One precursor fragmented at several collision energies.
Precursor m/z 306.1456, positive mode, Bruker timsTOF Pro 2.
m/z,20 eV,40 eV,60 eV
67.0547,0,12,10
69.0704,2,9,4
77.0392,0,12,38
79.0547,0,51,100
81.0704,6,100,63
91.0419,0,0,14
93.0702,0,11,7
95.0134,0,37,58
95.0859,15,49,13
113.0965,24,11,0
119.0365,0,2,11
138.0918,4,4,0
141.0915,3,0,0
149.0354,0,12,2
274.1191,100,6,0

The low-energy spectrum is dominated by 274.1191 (C14H16N3O3+), the high-energy spectrum by 79.0547 (C6H7+).
Question: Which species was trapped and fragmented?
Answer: [M+H]+
Question: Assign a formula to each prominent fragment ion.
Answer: 274.1191 C14H16N3O3+; 149.0354 C7H5N2O2+; 113.0965 C7H13O+; 95.0859 C7H11+; 93.0702 C7H9+; 91.0419 C6H5N+; 81.0704 C6H9+; 79.0547 C6H7+
Question: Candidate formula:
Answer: C15H19N3O4
Question: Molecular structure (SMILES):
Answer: C=CC(C)(CCOC)C(=O)NCc1noc(-c2ccco2)n1
